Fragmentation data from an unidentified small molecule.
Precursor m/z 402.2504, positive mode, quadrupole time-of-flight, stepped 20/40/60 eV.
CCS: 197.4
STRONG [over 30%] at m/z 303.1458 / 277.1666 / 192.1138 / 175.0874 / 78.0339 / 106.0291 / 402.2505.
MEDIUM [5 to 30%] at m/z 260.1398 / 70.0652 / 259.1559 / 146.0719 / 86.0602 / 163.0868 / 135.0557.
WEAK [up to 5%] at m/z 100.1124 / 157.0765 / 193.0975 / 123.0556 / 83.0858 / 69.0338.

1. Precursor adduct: [M+H]+
2. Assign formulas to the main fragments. 303.1458 C15H19N4O3+, 277.1666 C14H21N4O2+, 260.1398 C14H18N3O2+, 192.1138 C10H14N3O+, 175.0874 C10H11N2O+, 106.0291 C6H4NO+, 78.0339 C5H4N+, 70.0652 C4H8N+
3. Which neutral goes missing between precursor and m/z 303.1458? C6H13N
4. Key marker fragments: 70.0652 = pyrrolinium (proline/pyrrolidine immonium)
5. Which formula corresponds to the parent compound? C21H31N5O3
6. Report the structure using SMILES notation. O=C(CCCNC(=O)NC1CCCCC1)NC1CCN(C(=O)c2ccccn2)C1
7. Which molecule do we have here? 4-[(cyclohexylcarbamoyl)amino]-N-[1-(pyridine-2-carbonyl)pyrrolidin-3-yl]butanamide
